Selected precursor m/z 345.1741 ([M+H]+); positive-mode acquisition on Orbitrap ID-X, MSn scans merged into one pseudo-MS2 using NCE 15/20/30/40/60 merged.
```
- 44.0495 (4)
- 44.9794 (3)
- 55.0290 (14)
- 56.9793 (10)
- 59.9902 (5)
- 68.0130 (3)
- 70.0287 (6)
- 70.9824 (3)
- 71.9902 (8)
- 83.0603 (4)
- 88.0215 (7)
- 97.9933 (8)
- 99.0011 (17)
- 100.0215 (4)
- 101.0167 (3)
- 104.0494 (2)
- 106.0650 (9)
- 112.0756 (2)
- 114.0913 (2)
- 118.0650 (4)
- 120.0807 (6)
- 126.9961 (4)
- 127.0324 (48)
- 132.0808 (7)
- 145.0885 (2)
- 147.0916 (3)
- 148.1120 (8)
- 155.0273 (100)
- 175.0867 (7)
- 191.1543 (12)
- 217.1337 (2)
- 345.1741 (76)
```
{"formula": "C18H24N4OS", "fragments": "191.1543 C12H19N2+, 155.0273 C6H7N2OS+, 148.1120 C10H14N+, 132.0808 C9H10N+, 127.0324 C5H7N2S+, 106.0650 C7H8N+, 99.0011 C3H3N2S+, 97.9933 C3H2N2S+", "groups": "amide; aniline nitrogen; benzene ring; piperazine; thiazole", "smiles": "CCNc1ncc(C(=O)N2CCN(c3ccccc3)CC2CC)s1"}
